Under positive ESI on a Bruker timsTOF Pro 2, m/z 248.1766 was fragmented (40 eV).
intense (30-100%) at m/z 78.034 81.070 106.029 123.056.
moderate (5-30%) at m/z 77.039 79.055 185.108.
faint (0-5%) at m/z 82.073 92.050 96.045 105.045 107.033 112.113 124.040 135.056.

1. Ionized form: [M+H]+
2. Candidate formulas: C11H22FN3O2 (-1.1 ppm), C12H26NO2P (-3.2 ppm), C14H21N3O (+3.5 ppm); 5 CHNOPSFCl formulas within 10 ppm
3. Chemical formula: C14H21N3O
4. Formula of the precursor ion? C14H22N3O+
5. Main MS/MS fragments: 123.056 C6H7N2O+; 106.029 C6H4NO+; 81.070 C6H9+; 79.055 C6H7+; 78.034 C5H4N+
6. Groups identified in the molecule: amide; tertiary amine; pyridine
7. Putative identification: N-{[1-(dimethylamino)cyclopentyl]methyl}pyridine-2-carboxamide
8. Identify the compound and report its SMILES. CN(C)C1(CNC(=O)c2ccccn2)CCCC1
